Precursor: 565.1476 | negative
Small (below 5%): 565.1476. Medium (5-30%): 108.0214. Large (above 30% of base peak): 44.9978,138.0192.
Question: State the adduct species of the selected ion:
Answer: [M+HCOO]-
Question: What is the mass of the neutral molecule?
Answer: 520.1482
Question: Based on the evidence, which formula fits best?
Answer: C27H24N2O9
Question: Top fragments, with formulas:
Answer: 138.0192 C6H4NO3-, 108.0214 C6H4O2-, 44.9978 CHO2-
Question: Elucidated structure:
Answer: O=C(Oc1ccc([N+](=O)[O-])cc1)N1CCC(C(O)(c2ccc3c(c2)OCO3)c2ccc3c(c2)OCO3)CC1
Question: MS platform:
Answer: Orbitrap ID-X
Question: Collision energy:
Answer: NCE 15/20/60 merged
